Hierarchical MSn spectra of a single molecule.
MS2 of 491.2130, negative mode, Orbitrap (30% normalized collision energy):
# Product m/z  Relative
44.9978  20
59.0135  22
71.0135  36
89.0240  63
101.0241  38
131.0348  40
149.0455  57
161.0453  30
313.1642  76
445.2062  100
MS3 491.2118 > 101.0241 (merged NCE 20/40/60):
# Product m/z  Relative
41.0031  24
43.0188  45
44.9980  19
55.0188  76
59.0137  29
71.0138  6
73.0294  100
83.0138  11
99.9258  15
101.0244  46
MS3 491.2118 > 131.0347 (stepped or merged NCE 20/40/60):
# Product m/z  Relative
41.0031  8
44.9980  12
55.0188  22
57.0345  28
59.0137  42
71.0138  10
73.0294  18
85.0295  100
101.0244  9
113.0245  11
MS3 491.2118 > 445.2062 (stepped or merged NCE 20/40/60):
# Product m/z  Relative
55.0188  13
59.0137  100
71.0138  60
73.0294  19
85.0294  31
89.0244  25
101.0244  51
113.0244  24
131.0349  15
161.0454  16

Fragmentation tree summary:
C22H35O12- -(C18H30O9)-> C4H5O3-
C22H35O12- -(C17H28O8)-> C5H7O4-
C22H35O12- -(CH2O2)-> C21H33O10-
Q: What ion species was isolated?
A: [M+HCOO]-
Q: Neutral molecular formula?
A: C21H34O10
Q: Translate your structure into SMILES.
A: C1=C(COC2OC(COC3OCC(O)C(O)C3O)C(O)C(O)C2O)C2CC(C1)C2(C)C
Q: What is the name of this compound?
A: [(1S,5R)-6,6-Dimethylbicyclo[3.1.1]hept-2-en-2-yl]methyl 6-O-alpha-L-arabinopyranosyl-beta-D-glucopyranoside
Q: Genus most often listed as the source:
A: Rhodiola
